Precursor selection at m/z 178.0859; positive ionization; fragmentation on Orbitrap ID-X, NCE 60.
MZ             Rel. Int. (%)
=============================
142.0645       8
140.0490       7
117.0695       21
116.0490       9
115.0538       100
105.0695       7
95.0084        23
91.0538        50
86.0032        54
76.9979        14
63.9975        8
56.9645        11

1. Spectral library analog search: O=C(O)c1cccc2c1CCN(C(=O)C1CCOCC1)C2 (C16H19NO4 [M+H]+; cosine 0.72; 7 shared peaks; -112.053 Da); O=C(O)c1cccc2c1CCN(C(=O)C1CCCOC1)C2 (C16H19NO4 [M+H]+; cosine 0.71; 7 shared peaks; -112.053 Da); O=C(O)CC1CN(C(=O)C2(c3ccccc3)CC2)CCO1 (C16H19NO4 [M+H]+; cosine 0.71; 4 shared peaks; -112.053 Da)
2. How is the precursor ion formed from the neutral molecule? [M+H]+
3. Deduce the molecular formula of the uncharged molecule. C10H11NO2
4. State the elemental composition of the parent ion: C10H12NO2+
5. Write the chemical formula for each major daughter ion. 117.0695 C9H9+, 115.0538 C9H7+, 91.0538 C7H7+
6. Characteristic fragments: 91.0538 = benzyl/tropylium
7. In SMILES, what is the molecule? O=C(O)c1cccc2c1CCNC2
